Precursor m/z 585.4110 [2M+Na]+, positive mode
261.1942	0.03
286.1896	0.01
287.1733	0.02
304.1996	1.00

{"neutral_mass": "281.2103", "formula": "C15H27N3O2", "precursor_ion": "C30H54N6NaO4+", "fragments": "304.1996 C15H27N3NaO2+", "rdbe": "4", "smiles": "CCC1(CC)CCCN(C(=O)C2(NC(N)=O)CC2)CC1", "instrument": "Bruker timsTOF Pro 2", "collision_energy": "60 eV", "ccs": "247.1"}
